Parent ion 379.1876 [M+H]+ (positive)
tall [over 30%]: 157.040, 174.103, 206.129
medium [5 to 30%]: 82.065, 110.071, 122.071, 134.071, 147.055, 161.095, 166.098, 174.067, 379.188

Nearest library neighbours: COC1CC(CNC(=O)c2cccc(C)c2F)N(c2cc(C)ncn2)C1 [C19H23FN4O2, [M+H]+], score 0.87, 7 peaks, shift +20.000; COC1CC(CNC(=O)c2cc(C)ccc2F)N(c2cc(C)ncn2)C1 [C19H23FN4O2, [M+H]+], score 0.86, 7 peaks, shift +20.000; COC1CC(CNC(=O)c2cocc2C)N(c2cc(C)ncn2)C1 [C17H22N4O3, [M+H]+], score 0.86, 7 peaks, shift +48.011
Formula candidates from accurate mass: C12H23F5N6O2 (+0.2 ppm), C20H22N6O2 (-0.3 ppm), C25H24F2O (+2.1 ppm); 39 CHNOPSFCl formulas within 5 ppm
What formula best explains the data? C20H22N6O2
Functional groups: amide, methoxy, pyridine, pyrrolidine, pyrimidine
Assigned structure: COC1CC(CNC(=O)c2cnc3cnccc3c2)N(c2cc(C)ncn2)C1
MS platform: Orbitrap ID-X
Energy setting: NCE 45
